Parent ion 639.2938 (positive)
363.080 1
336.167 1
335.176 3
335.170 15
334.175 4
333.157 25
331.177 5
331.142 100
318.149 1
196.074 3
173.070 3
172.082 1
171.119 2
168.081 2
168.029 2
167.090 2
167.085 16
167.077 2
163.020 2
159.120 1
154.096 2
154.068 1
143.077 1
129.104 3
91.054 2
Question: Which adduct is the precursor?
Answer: [2M+Na]+
Question: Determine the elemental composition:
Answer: C19H20N2O2
Question: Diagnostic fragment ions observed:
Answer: 91.054 = benzyl/tropylium
Question: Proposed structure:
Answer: c1cccc(C(NC(=O)C2CCCC(=O)N2)c2ccccc2)c1
Question: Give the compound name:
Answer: (2R)-N-(diphenylmethyl)-6-oxopiperidine-2-carboxamide
Question: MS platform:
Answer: Bruker timsTOF Pro 2
Question: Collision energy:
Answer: 60 eV
Question: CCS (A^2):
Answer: 249.6
